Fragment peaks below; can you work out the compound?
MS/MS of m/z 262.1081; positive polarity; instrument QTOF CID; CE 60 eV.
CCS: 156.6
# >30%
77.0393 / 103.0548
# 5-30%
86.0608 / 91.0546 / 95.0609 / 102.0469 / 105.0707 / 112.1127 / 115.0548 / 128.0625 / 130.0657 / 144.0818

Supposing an [M+H]+ ion, M works out to 262.1081 - 1.0073 = 261.1008 Da.
Candidates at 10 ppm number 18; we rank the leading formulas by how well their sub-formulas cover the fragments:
C8H16N5O3P +6.7 ppm, 100%
C12H12FN5O -6.8 ppm, 98%
C7H12FN7O3 +8.6 ppm, 98%
C14H15NO4 +2.7 ppm, 97%
C14H16ClN3 -9.4 ppm, 96%
Fragment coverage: C14H15NO4 equals C8H16N5O3P. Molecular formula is C14H15NO4 (+2.7 ppm, RDBE 8).
Fragments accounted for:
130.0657 C9H8N+, loss of C5H8O4
115.0548 C9H7+, loss of C5H9NO4
105.0707 C8H9+, loss of C6H7NO4
103.0548 C8H7+, loss of C6H9NO4
91.0546 C7H7+, loss of C7H9NO4; benzyl/tropylium
86.0608 C4H8NO+, loss of C10H8O3
77.0393 C6H5+, loss of C8H11NO4; phenyl
Assign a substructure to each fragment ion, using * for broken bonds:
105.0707 *C1Cc2ccccc21
103.0548 *C1Cc2ccccc21
91.0546 *Cc1ccccc1*
86.0608 *C1COCCN1*
Formula C14H15NO4 - structure OC(=O)C1COCCN1C(=O)C1Cc2ccccc21.
Record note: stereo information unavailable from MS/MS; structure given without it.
